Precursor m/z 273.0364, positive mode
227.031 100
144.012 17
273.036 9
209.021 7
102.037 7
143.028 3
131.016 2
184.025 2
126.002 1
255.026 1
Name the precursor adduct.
[M+H]+
Predicted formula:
C10H12N2O3S2
Neutral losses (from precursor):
CH2O2 (formic acid (or H2O + CO)) to 227.031
Give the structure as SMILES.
Cc1nc(C(=O)NC2(C(=O)O)CCSC2)cs1
Which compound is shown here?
3-(2-Methylthiazole-4-carboxamido)tetrahydrothiophene-3-carboxylic acid
Which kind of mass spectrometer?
Orbitrap ID-X
Energy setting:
20% (normalized)
